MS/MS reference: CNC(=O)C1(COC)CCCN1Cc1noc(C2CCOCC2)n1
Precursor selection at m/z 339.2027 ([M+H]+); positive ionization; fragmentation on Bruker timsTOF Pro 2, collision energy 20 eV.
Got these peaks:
ABUNDANT [above 30% of base peak]:
114.0917 [C6H12NO+] 185.1293 [C9H17N2O2+]
LESS ABUNDANT [5-30%]:
153.1029 [C8H13N2O+] 280.1660 [C14H22N3O3+] 307.1769 [C15H23N4O3+] 339.2030 [C16H27N4O4+]
LOW ABUNDANCE [below 5%]:
126.0921 [C7H12NO+]
CCS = 184.7
